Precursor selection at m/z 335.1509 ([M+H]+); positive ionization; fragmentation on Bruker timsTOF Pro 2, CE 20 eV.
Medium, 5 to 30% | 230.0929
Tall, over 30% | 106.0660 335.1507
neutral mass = 334.1430
formula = C19H18N4O2
fragments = 230.0929 C12H12N3O2+; 106.0660 C7H8N+
smiles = c1ccnc(CCn2ccc(NC(=O)C3Cc4ccccc4O3)n2)c1
